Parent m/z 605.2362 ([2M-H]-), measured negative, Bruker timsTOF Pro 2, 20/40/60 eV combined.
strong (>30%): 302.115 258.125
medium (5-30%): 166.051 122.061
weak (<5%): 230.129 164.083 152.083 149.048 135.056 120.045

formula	C15H17N3O4
precursor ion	C30H33N6O8-
groups	carboxylic acid; amide; furan; pyrazole
smiles	CCn1cc(CC(=O)N2CCc3occc3C2C(=O)O)cn1
name	5-[2-(1-ethyl-1H-pyrazol-4-yl)acetyl]-4H,5H,6H,7H-furo[3,2-c]pyridine-4-carboxylic acid
